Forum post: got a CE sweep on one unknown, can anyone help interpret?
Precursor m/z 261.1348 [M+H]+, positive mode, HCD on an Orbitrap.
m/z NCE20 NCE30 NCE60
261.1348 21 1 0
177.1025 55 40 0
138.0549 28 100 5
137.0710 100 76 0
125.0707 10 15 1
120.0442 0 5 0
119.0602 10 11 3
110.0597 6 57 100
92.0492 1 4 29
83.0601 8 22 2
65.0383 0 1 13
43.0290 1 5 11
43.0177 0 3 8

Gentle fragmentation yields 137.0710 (C7H9N2O+) as the main ion, while stronger fragmentation makes 110.0597 (C6H8NO+) the main ion.
1. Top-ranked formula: C13H16N4O2
2. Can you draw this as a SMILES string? Cc1cccc(C(=O)NC(C)(C)c2noc(C)n2)n1
